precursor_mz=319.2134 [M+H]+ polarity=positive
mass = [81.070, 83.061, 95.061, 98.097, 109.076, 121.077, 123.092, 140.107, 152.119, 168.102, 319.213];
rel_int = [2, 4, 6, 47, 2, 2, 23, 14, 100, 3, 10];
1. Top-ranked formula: C17H26N4O2
2. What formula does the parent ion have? C17H27N4O2+
3. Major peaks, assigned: 152.119 C8H14N3+; 140.107 C8H14NO+; 123.092 C7H11N2+; 98.097 C6H12N+; 95.061 C5H7N2+
4. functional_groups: amide, pyrrolidine, imidazole
5. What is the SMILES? CC(=O)NC1(C(=O)N2CCC(c3nccn3C)C2)CCCCC1
6. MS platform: Bruker timsTOF Pro 2
7. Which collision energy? stepped 20/40/60 eV
8. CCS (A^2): 174.7
